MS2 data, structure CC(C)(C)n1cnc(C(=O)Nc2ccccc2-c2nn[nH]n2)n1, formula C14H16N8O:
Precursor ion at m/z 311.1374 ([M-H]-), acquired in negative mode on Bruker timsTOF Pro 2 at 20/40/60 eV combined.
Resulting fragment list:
311.1373 100
198.0548 74
124.0881 11
268.1210 11
93.0213 4
255.1253 4
169.0424 3
CCS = 176.4
